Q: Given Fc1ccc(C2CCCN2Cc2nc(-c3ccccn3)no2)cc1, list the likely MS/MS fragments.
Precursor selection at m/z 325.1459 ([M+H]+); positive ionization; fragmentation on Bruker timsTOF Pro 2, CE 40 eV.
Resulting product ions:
**above 30% of base peak** 149.0754 [C10H10F+] 178.0956
**5-30%** 44.0497 [C2H6N+] 102.0807 150.0685 [C7H8N3O+]
**below 5%** 311.1446
Collision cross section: 247.0
